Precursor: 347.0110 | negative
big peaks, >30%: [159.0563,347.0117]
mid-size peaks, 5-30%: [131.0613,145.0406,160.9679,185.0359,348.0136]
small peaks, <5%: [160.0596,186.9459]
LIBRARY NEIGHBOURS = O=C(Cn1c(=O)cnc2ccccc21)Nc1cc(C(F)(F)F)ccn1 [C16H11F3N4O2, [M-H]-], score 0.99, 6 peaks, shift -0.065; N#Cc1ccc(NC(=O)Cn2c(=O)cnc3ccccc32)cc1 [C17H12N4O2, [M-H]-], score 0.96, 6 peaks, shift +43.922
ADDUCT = [M-H]-
CANDIDATE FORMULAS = C15H10Cl2N4O2 (+0.6 ppm), C18H11ClF2OS (-1.3 ppm), C7H13ClF4N2O5S (+3.7 ppm), C16H13ClN2OS2 (+7.2 ppm); 142 CHNOPSFCl formulas within 10 ppm
FORMULA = C15H10Cl2N4O2
FRAGMENTS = 185.0359 C10H5N2O2-; 160.9679 C5H3Cl2N2-; 159.0563 C9H7N2O-; 145.0406 C8H5N2O-; 131.0613 C8H7N2-
SMILES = O=C(Cn1c(=O)cnc2ccccc21)Nc1cc(Cl)c(Cl)cn1
INSTRUMENT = Bruker timsTOF Pro 2
COLLISION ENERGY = 20 eV
CCS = 177.3
